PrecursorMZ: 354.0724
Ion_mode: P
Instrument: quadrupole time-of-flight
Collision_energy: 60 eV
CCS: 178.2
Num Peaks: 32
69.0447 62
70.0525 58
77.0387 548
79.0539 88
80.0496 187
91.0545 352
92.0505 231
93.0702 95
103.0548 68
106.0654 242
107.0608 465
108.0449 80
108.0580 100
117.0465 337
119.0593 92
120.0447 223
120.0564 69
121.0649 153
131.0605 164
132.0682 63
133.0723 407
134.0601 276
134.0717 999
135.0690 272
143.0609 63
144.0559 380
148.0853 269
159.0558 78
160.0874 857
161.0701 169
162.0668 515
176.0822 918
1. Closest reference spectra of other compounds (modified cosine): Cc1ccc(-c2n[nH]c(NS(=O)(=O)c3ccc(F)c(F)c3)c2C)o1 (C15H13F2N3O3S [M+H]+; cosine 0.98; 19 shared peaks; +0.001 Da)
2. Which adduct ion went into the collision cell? [M+H]+
3. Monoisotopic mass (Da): 353.0646
4. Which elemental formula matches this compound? C15H13F2N3O3S
5. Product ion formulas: 176.0822 C9H10N3O+; 160.0874 C9H10N3+; 144.0559 C8H6N3+; 134.0717 C7H8N3+; 77.0387 C6H5+
6. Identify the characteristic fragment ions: 77.0387 = phenyl
7. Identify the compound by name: 2,5-difluoro-N-[4-methyl-3-(5-methylfuran-2-yl)-1H-pyrazol-5-yl]benzene-1-sulfonamide
8. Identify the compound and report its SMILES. O=S(=O)(Nc1[nH]nc(-c2ccc(C)o2)c1C)c1cc(F)ccc1F
